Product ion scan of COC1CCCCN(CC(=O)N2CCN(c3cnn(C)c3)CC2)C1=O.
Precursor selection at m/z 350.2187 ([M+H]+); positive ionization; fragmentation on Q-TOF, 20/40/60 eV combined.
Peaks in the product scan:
**tall [above 30% of base peak]** 184.0974 [C9H14NO3+], 128.1078 [C7H14NO+]
**medium [5-30%]** 156.1026 [C8H14NO2+], 98.0970 [C6H12N+]
**short [below 5%]** 96.0814 [C6H10N+], 350.2188 [C17H28N5O3+], 167.1301 [C8H15N4+]
CCS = 177.9
